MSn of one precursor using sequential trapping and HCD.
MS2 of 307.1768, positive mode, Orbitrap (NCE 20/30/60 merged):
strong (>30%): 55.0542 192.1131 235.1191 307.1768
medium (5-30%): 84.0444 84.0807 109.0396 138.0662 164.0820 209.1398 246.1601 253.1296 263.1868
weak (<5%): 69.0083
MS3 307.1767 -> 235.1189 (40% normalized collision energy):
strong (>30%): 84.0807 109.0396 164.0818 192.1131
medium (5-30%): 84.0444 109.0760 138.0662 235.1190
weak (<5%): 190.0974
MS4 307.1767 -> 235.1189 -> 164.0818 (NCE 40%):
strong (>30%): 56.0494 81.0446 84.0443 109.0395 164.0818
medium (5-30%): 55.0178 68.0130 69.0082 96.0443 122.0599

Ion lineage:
C15H23N4O3+ -(C4H8O)-> C11H15N4O2+ -(C3H5NO)-> C8H10N3O+
Ionization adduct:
[M+H]+
What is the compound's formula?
C15H22N4O3
Canonical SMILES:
Cc1cc(=O)[nH]c(N2CCCC(NC(=O)OCC3CC3)C2)n1
